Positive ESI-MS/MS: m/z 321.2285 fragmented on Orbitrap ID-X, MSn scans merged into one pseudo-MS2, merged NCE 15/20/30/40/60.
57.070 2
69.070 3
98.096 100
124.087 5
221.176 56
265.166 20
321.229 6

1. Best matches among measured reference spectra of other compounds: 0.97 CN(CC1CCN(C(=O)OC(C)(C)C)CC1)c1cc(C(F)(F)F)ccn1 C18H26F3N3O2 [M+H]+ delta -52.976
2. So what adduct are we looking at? [M+H]+
3. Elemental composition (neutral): C17H28N4O2
4. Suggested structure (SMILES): Cc1cnc(N(C)CC2CCN(C(=O)OC(C)(C)C)CC2)nc1
